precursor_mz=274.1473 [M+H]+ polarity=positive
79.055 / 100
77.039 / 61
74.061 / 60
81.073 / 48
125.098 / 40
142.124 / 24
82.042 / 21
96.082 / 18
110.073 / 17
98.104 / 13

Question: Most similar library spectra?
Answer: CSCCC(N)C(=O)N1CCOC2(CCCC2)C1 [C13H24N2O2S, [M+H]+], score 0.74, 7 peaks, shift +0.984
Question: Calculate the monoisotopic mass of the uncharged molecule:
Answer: 273.1399
Question: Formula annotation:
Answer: C13H23NO3S
Question: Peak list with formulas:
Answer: 79.055 C6H7+, 77.039 C6H5+, 74.061 C3H8NO+
Question: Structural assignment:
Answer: O=S(=O)(CC1CCC1)NC1CCOC2(CCC2)C1
Question: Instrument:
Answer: Bruker timsTOF Pro 2
Question: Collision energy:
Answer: 40 eV
Question: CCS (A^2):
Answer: 160.2
